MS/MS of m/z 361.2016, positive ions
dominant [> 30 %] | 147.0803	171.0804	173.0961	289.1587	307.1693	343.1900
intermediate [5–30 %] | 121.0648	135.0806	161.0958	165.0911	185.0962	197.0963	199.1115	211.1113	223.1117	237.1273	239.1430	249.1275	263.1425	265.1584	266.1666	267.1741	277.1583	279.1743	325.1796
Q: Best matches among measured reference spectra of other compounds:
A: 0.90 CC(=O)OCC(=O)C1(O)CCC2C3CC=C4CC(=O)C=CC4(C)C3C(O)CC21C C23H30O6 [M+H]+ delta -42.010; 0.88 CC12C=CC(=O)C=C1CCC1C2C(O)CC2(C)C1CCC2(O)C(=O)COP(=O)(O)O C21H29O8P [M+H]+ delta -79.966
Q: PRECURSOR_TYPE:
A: [M+H]+
Q: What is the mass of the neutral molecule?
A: 360.1937
Q: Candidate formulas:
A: C21H28O5 (+1.8 ppm), C11H26F2N6O5 (+2.9 ppm), C11H29FN6O4S (-3.3 ppm); 25 CHNOPSFCl formulas within 5 ppm
Q: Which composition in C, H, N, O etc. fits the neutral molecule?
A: C21H28O5
Q: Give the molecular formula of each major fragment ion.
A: 343.1900 C21H27O4+; 325.1796 C21H25O3+; 307.1693 C21H23O2+; 289.1587 C21H21O+; 265.1584 C19H21O+; 173.0961 C12H13O+; 171.0804 C12H11O+; 147.0803 C10H11O+
Q: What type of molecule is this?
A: Hydroxysteroids
Q: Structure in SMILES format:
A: CC12C=CC(=O)C=C1CCC1C2C(O)CC2(C)C1CCC2(O)C(=O)CO
Q: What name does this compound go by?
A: prednisolone
Q: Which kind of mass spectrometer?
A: Orbitrap ID-X
Q: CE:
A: 20% (normalized)
